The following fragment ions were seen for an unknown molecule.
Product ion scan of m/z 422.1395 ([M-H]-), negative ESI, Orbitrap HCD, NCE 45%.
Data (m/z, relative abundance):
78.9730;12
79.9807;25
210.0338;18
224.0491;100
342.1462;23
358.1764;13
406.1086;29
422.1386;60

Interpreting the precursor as [M-H]- gives M = 422.1395 + 1.0073, i.e. 423.1468 Da.
Neutral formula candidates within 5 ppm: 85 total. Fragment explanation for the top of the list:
C12H25N9O4S2 -0.7 ppm, 100%
C19H25N3O6S +0.9 ppm, 87%
C16H26FN3O7S -1.8 ppm, 100%
C20H21N7O2S -2.3 ppm, 100%
Fragment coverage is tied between C20H21N7O2S and C12H25N9O4S2; the assignment is C20H21N7O2S (-2.3 ppm, RDBE 14).
With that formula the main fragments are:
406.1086 C19H16N7O2S-, loss of CH4
79.9807 H2NO2S-, loss of C20H18N6
78.9730 HNO2S-, loss of C20H19N6
Annotated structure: VEGFR-2-IN-6 (C20H21N7O2S), Cc1ccc(Nc2nccc(N(C)c3ccc4c(C)[nH]nc4c3)n2)cc1S(N)(=O)=O
